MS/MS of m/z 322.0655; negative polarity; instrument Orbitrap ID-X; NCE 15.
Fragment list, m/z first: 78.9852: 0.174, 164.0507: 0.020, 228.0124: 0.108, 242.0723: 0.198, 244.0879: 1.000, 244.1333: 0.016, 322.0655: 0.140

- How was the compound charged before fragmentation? [M-H]-
- Neutral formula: C14H14FN3O3S
- Canonical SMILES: CS(=O)(=O)N(CC(=O)Nc1cccnc1)c1cccc(F)c1
- Can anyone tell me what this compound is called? 2-[3-fluoro(methylsulfonyl)anilino]-N-(3-pyridinyl)acetamide
